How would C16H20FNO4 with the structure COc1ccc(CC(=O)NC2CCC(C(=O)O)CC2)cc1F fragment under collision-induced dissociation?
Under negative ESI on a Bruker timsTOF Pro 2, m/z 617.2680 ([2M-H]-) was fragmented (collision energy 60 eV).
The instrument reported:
BIG PEAKS (30-100%): 142.087 [C7H12NO2-]
MID-SIZE PEAKS (5-30%): 124.033 [C7H5FO-]	168.067 [C8H10NO3-]
SMALL PEAKS (0-5%): 262.108 [C14H16NO4-]	165.036 [C9H6FO2-]
